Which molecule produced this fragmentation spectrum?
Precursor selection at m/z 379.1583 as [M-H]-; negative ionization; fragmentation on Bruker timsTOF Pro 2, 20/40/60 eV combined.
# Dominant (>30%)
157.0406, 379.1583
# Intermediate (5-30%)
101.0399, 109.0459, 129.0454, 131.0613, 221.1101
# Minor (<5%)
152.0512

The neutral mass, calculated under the [M-H]- assumption, is 379.1583 + 1.0073 = 380.1656 Da.
95 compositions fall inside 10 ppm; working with C21H21FN4O2 (+1.9 ppm; RDBE 13).
Which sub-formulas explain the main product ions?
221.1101 C12H14FN2O-, loss of C9H6N2O
157.0406 C9H5N2O-, loss of C12H15FN2O
131.0613 C8H7N2-, loss of C13H13FN2O2
129.0454 C8H5N2-, loss of C13H15FN2O2
101.0399 C8H5-, loss of C13H15FN4O2
Which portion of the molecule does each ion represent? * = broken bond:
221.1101 *N1CCN(C(=O)c2ccc(C)c(F)c2)CC1
157.0406 *C(=O)Cc1n[nH]c2ccccc12
131.0613 *Cc1n[nH]c2ccccc12
129.0454 *Cc1n[nH]c2ccccc12
Annotation: Cc1ccc(C(=O)N2CCN(C(=O)Cc3n[nH]c4ccccc34)CC2)cc1F, C21H21FN4O2
